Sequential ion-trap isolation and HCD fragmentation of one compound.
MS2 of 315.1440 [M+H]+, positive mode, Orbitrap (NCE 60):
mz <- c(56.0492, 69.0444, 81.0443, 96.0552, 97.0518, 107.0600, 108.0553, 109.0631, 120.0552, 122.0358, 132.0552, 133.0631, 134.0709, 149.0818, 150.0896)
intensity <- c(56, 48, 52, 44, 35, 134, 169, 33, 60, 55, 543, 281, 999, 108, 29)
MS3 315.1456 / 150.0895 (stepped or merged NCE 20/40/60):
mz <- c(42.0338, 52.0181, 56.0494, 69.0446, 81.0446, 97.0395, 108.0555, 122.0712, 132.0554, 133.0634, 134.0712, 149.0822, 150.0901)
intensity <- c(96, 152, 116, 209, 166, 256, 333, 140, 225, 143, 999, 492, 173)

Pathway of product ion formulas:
C16H19N4O3+, minus C9H9O3 gives C7H10N4+
{"formula": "C16H18N4O3", "smiles": "COc1ccccc1OCC(=O)NC1CN(c2cnccn2)C1", "name": "2-(2-methoxyphenoxy)-N-[1-(pyrazin-2-yl)azetidin-3-yl]acetamide"}
